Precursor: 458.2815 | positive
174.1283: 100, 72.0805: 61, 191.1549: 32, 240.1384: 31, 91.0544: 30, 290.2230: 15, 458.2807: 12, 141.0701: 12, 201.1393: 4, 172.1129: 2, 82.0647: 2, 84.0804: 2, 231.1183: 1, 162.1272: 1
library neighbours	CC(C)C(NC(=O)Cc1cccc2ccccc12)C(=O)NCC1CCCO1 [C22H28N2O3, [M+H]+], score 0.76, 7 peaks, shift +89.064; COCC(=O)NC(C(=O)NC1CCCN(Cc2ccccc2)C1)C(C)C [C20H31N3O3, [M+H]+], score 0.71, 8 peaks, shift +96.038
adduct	[M+H]+
candidate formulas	C29H35N3O2 (+2.8 ppm), C19H33F2N9O2 (+3.7 ppm), C18H35N9O5 (-4.1 ppm), C21H39N5O4S (+4.3 ppm), C24H36ClN7 (+4.7 ppm); 85 CHNOPSFCl formulas within 10 ppm
formula	C29H35N3O2
smiles	CC(C)C(NC(=O)Cc1cccc2ccccc12)C(=O)NC1CCN(Cc2ccccc2)CC1
instrument	Bruker timsTOF Pro 2
collision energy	40 eV
ccs	208.6
